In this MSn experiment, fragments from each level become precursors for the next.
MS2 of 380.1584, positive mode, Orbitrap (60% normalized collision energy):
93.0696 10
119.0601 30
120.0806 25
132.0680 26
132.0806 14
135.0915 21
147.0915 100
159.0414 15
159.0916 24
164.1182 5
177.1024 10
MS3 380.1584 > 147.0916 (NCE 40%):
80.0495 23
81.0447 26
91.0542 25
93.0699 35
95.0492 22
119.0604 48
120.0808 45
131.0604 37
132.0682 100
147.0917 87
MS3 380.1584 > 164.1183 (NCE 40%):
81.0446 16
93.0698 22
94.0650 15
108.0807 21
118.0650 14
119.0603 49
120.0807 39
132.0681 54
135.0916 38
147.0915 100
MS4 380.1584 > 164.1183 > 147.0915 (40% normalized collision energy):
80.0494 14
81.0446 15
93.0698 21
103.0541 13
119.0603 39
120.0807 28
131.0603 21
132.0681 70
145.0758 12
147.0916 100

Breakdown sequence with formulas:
C19H21F3N3O2+ -(C10H10F3NO2)-> C9H11N2+
C19H21F3N3O2+ -(C10H7F3O2)-> C9H14N3+ -(H3N)-> C9H11N2+
adduct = [M+H]+
formula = C19H20F3N3O2
smiles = c1cc(C(F)(F)F)ccc1CC(=O)N1CCc2[nH]cnc2C12CCOCC2
